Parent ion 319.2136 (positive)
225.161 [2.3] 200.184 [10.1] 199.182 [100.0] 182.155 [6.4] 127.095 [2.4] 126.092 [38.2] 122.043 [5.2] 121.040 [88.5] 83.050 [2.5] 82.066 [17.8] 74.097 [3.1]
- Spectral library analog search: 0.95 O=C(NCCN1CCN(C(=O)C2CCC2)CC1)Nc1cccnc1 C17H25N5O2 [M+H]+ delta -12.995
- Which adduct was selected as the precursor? [M+H]+
- Mass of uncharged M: 318.2056
- Provide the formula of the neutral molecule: C17H26N4O2
- Translate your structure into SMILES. CC(C)N(C)C(=O)CC1CCN(C(=O)Nc2ccncc2)CC1
- Which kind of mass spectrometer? Bruker timsTOF Pro 2
- Which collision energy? 20/40/60 eV combined
- CCS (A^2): 179.2
